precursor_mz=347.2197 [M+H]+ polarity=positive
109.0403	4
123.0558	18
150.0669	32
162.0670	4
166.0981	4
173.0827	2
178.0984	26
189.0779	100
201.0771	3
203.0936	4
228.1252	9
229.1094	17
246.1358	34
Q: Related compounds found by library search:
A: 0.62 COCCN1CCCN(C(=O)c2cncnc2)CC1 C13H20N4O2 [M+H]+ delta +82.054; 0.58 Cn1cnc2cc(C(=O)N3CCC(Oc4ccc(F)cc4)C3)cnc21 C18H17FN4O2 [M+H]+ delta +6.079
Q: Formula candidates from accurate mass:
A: C16H30F4O3 (-2.0 ppm), C17H26N6O2 (+2.0 ppm), C17H31FN2O2S (+9.8 ppm); 29 CHNOPSFCl formulas within 10 ppm
Q: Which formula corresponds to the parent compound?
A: C17H26N6O2
Q: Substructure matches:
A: amide; methoxy; tertiary amine; pyrrolidine; imidazole; pyrazole
Q: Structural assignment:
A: COC1CCN(Cc2cn(C)nc2C(=O)NCCCn2ccnc2)C1
Q: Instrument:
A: Bruker timsTOF Pro 2
Q: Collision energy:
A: 40 eV
Q: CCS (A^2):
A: 175.1
